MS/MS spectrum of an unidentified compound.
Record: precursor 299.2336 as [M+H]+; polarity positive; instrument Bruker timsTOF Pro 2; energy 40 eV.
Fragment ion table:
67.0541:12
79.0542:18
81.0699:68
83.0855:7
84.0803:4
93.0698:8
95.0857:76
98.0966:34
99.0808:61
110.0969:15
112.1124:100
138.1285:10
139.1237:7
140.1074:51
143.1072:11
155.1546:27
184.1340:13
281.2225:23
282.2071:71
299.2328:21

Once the [M+H]+ adduct is accounted for, M = 299.2336 - 1.0073 = 298.2263 Da.
Candidates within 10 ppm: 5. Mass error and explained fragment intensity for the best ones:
C16H30N2O3 +2.3 ppm, 100%
C14H27FN6 -6.0 ppm, 83%
C16H30F4 -6.8 ppm, 0%
C9H27FN8O2 +7.5 ppm, 17%
Under C16H30N2O3, m/z 281.2225 reads as C16H29N2O2+; under C14H27FN6 it has no valid formula.
Top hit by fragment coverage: C16H30N2O3 [+2.3 ppm, RDBE 3]
Candidate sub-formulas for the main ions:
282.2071 C16H28NO3+, loss of ammonia (H3N)
281.2225 C16H29N2O2+, loss of water (H2O)
155.1546 C9H19N2+, loss of C7H12O3
140.1074 C8H14NO+, loss of C8H17NO2
112.1124 C7H14N+, loss of C9H17NO3
99.0808 C6H11O+, loss of C10H20N2O2
98.0966 C6H12N+, loss of C10H19NO3
95.0857 C7H11+, loss of C9H20N2O3
81.0699 C6H9+, loss of C10H22N2O3
Proposed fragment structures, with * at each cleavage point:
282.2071 *CC1C(C)CCCN1C(=O)C(C)OCC1CCCCO1
281.2225 *CCCCC(*)COC(C)C(=O)N1CCCC(C)C1CN
140.1074 *CC1C(C)CCCN1C(*)=O
99.0808 *CC1CCCCO1
In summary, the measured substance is CC(OCC1CCCCO1)C(=O)N1CCCC(C)C1CN, of composition C16H30N2O3.
